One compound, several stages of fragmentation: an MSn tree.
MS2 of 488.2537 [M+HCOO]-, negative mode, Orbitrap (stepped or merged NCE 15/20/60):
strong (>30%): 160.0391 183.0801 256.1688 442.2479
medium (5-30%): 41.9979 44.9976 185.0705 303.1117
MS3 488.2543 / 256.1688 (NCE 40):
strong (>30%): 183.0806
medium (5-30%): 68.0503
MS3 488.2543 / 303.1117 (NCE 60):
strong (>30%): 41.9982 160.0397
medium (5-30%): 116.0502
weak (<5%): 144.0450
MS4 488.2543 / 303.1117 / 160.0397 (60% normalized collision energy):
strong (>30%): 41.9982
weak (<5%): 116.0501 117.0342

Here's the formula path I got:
C29H34N3O4-, minus C12H12N2O3 gives C17H22NO-
C29H34N3O4-, minus C10H19NO2 gives C19H15N2O2-, minus C10H9N gives C9H6NO2-
1. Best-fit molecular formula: C28H33N3O2
2. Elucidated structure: C(CCC)N1C(=O)c2ccccc2C(C(=O)NCCc2c[nH]c3ccccc23)C12CCCC2
3. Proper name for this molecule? EiM08-30567
